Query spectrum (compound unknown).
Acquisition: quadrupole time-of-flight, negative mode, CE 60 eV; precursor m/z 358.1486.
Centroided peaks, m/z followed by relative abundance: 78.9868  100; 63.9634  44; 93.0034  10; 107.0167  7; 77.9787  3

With [M-H]- as the ion type, we get M = 358.1486 + 1.0073 = 359.1559.
Formula: C20H25NO3S, +1.0 ppm, RDBE 9 (one of 62 candidates at 10 ppm).
Candidate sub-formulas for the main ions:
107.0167 C3H7O2S-, loss of C17H17NO
93.0034 C2H5O2S-, loss of C18H19NO
78.9868 CH3O2S-, loss of C19H21NO
77.9787 CH2O2S-, loss of C19H22NO
63.9634 O2S-, loss of C20H24NO
What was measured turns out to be CC(NC(=O)C(C)S(=O)(=O)CCCc1ccccc1)c1ccccc1, i.e. C20H25NO3S.
